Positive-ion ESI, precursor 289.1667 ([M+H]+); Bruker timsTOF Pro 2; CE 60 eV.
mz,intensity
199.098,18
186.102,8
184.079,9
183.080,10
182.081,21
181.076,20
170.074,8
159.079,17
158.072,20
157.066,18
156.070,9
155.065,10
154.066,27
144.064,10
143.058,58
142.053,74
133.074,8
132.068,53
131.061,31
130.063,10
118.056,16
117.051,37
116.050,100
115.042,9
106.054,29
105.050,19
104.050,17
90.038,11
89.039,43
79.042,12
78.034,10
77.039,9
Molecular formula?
C15H20N4O2
What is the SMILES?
COC1CN(c2cccc(-n3cc(C)cn3)n2)CC1OC
